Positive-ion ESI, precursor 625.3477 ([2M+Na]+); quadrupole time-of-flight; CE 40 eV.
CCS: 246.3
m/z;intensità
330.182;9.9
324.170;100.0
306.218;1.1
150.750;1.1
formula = C17H23N3O2
